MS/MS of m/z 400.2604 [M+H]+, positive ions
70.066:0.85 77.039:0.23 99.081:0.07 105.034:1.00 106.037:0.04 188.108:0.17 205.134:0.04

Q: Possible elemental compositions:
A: C23H33N3O3 (+2.3 ppm), C21H35F2N3S (+2.9 ppm), C21H30FN7 (-3.9 ppm), C15H38ClN7OS (-4.0 ppm), C20H34F5NO (-7.3 ppm); 45 CHNOPSFCl formulas within 10 ppm
Q: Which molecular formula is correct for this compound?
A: C23H33N3O3
Q: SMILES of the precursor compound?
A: CC(C)(C)CC(=O)N1CCCC1C(=O)NC1CCN(C(=O)c2ccccc2)CC1
Q: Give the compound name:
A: N-(1-benzoylpiperidin-4-yl)-1-(3,3-dimethylbutanoyl)pyrrolidine-2-carboxamide
Q: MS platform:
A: Bruker timsTOF Pro 2
Q: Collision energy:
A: 60 eV
Q: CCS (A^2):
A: 197.6
